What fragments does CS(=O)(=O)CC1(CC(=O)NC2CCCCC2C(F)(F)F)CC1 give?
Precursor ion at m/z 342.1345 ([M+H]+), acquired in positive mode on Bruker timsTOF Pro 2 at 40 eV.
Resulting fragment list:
| m/z | rel. int. | ion |
|---|---|---|
| 131.067 | 100 | C7H9F2+ |
| 151.073 | 40 | C7H10F3+ |
| 111.061 | 36 | C7H8F+ |
| 147.048 | 34 | C6H11O2S+ |
| 67.054 | 22 | C5H7+ |
| 83.049 | 18 | C5H7O+ |
| 168.100 | 17 | C7H13F3N+ |
| 81.000 | 12 | CH5O2S+ |
| 84.057 | 12 | C5H8O+ |
| 85.065 | 9 | C5H9O+ |
| 109.045 | 7 | C7H6F+ |
| 175.043 | 6 | C7H11O3S+ |
